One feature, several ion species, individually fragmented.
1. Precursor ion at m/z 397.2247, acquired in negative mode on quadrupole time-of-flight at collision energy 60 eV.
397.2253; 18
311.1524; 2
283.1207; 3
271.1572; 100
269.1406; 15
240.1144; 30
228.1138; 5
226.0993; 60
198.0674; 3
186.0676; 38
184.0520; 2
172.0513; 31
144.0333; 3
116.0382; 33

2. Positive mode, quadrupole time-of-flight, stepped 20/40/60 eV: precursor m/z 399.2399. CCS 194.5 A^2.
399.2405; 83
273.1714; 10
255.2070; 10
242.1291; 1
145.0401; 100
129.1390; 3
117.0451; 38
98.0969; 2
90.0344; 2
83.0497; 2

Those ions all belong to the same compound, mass 398.2320 from 397.2247 as [M-H]-; 398.2326 from 399.2399 as [M+H]+.
Formula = C22H30N4O3
Fragments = from the [M+H]+ precursor, 273.1714 C15H21N4O+, 255.2070 C14H27N2O2+, 145.0401 C8H5N2O+, 117.0451 C7H5N2+
Smiles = CN(CC1CCCN(C(=O)c2cnc3cc[nH]c3c2)C1)C(=O)CCC1CCOC1
